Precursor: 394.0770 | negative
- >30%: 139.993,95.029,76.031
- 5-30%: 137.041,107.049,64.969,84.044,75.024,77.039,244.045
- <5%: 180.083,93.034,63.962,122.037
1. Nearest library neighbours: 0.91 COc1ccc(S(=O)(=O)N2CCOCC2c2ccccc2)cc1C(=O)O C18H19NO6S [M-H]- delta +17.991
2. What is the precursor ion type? [M-H]-
3. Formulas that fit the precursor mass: C18H18FNO6S (+1.0 ppm), C13H16ClF2N5O5 (+8.8 ppm), C14H22Cl2F3NO4 (-8.9 ppm); 174 CHNOPSFCl formulas within 10 ppm
4. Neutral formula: C18H18FNO6S
5. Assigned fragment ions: 139.993 C6H4O2S-; 137.041 C8H6FO-; 107.049 C7H7O-; 95.029 C6H4F-; 76.031 C6H4-
6. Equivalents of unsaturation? 10
7. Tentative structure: COc1ccc(S(=O)(=O)N2CCOCC2c2cccc(F)c2)cc1C(=O)O
8. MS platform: Bruker timsTOF Pro 2
9. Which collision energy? 60 eV
10. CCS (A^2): 197.9
